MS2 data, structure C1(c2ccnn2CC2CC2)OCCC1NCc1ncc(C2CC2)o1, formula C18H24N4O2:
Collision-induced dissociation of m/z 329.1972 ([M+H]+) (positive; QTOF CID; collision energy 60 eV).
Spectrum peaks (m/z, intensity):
Mass;intensity
65.0388;48
67.0543;100
69.0336;22
80.0493;28
81.0447;86
82.0651;20
94.0653;23
95.0607;25
107.0610;34
119.0604;24
122.0607;44
134.0720;21
